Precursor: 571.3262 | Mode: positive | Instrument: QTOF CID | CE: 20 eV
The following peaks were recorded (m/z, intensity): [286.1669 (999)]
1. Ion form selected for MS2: [2M+H]+
2. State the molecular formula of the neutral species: C15H19N5O
3. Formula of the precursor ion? C30H39N10O2+
4. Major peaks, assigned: 286.1669 C15H20N5O+
5. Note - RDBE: 9
